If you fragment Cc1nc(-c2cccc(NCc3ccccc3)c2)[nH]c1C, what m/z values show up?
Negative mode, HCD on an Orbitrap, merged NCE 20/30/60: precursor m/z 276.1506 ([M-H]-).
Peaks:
<peaks>
<pt mz="157.0766" intensity="4"/>
<pt mz="158.0843" intensity="43"/>
<pt mz="184.0873" intensity="3"/>
<pt mz="185.0952" intensity="100"/>
<pt mz="276.1501" intensity="84"/>
</peaks>
